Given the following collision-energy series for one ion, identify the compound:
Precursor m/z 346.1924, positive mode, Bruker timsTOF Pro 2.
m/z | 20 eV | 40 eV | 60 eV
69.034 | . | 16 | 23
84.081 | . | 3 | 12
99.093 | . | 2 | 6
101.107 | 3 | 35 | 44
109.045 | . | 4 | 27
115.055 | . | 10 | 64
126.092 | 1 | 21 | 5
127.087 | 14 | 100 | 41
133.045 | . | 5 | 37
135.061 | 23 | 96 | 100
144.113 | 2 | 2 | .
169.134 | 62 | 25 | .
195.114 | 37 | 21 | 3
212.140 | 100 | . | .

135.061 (C9H8F+) becomes the base peak at high energy, while 212.140 (C10H18N3O2+) holds that role at low energy.
1. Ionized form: [M+H]+
2. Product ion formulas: 212.140 C10H18N3O2+; 195.114 C10H15N2O2+; 169.134 C9H17N2O+; 135.061 C9H8F+; 133.045 C9H6F+; 127.087 C6H11N2O+; 126.092 C7H12NO+; 115.055 C9H7+
3. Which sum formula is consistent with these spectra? C19H24FN3O2
4. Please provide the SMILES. O=C(NC1CCc2c(F)cccc21)N1CCCN(C(=O)C2CC2)CC1
